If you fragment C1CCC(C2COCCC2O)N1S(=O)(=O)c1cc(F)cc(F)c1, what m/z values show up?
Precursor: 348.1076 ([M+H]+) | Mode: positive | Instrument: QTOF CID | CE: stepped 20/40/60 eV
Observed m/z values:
83.074 3.7 "C5H9N+"
113.020 51.6 "C6H3F2+"
122.097 2.9
131.031 2.7
141.027 8.3
153.116 3.2 "C9H15NO+"
176.983 27.5 "C6H3F2O2S+"
206.009 3.6 "C7H6F2NO2S+"
246.040 100.0 "C10H10F2NO2S+"
300.087 5.8 "C14H16F2NO2S+"
330.097 10.8 "C15H18F2NO3S+"
